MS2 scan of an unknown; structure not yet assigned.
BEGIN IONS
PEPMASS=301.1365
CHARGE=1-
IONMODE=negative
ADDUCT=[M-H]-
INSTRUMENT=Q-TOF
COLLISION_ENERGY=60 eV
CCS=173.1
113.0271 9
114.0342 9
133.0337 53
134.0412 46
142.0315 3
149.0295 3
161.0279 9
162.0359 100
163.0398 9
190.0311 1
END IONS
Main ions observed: 162.0359 C9H5FNO-; 161.0279 C9H4FNO-; 134.0412 C8H5FN-; 133.0337 C8H4FN-; 114.0342 C8H4N-. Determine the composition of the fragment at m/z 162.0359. C9H5FNO-. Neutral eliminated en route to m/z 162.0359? C8H13NO. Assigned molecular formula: C17H19FN2O2. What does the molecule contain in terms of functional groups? amide, phenol, benzene ring, pyridine, aryl fluoride. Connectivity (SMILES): CN(C(=O)c1cc2cc(F)ccc2nc1O)C1(C)CCCC1.
